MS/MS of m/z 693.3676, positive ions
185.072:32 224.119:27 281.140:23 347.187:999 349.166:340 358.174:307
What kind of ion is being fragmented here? [2M+H]+. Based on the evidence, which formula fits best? C21H22N4O. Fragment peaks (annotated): 347.187 C21H23N4O+; 185.072 C11H9N2O+. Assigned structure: Cc1ccncc1C1CCN(C(=O)c2ccc(-n3cccn3)c(C)c2)C1. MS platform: Bruker timsTOF Pro 2. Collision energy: stepped 20/40/60 eV. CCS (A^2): 257.2.
